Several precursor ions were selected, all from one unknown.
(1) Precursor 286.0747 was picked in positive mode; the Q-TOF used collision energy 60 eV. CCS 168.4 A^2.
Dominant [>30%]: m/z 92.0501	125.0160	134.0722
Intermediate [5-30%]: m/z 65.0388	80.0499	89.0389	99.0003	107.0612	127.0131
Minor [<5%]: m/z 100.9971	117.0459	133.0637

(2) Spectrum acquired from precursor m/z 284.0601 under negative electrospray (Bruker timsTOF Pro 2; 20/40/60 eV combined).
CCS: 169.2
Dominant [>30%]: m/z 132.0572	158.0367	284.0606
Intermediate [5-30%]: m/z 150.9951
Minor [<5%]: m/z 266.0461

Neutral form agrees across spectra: 285.0674 from 286.0747 as [M+H]+, 285.0674 from 284.0601 as [M-H]-.
Question: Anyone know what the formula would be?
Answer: C15H12ClN3O
Question: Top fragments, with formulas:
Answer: from the [M+H]+ precursor, 134.0722 C7H8N3+; 125.0160 C7H6Cl+; 89.0389 C7H5+
Question: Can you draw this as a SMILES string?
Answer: O=C(Cc1ccc(Cl)cc1)Nc1nc2ccccc2[nH]1
Question: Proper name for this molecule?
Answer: N-(1H-1,3-benzodiazol-2-yl)-2-(4-chlorophenyl)acetamide
